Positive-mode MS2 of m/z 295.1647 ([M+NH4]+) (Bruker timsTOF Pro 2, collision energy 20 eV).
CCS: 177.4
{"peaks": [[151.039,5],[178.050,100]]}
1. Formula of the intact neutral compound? C15H19NO4
2. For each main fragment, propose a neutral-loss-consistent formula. 178.050 C9H8NO3+, 151.039 C8H7O3+
3. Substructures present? ester, amide, benzene ring
4. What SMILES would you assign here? NC(=O)COc1cccc(C(=O)OC2CCCCC2)c1
